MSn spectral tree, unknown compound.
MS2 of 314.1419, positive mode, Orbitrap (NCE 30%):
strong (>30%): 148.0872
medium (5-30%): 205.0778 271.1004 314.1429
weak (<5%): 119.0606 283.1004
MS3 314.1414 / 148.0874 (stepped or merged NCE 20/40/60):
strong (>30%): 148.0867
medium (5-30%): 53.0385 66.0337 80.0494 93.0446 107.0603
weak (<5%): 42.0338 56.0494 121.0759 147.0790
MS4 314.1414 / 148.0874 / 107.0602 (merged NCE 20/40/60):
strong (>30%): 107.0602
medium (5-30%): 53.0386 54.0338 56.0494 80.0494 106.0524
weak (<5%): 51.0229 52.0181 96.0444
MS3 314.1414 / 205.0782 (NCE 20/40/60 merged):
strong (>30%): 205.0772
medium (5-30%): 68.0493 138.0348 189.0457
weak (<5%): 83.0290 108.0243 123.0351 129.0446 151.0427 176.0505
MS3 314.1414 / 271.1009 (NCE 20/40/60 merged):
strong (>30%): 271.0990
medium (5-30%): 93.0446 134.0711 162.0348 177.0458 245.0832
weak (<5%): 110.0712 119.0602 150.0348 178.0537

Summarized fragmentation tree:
C16H17FN5O+, minus C8H7FN2O gives C8H10N3+, minus C2H3N gives C6H7N2+
C16H17FN5O+, minus C5H7N3 gives C11H10FN2O+
C16H17FN5O+, minus C2H5N gives C14H12FN4O+
Question: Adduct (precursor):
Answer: [M+H]+
Question: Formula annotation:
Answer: C16H16FN5O
Question: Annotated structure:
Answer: Cc1ccc(N2CC(N(C)c3nc4ccc(F)cc4o3)C2)nn1
